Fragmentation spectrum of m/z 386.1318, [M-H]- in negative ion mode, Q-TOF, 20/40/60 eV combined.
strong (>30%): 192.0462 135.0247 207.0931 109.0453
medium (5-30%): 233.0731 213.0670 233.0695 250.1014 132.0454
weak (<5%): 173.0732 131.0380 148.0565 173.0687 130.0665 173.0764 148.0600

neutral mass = 387.1394
precursor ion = C20H18F2N3O3-
fragments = 233.0731 C12H10FN2O2-; 213.0670 C12H9N2O2-; 192.0462 C10H7FNO2-; 135.0247 C8H4FO-; 109.0453 C7H6F-
formula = C20H19F2N3O3
rdbe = 12
groups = amide, lactam, benzene ring, piperazine, aryl fluoride
smiles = O=C(Cc1cccc(F)c1)NCC(=O)N1CCNC(=O)C1c1ccccc1F
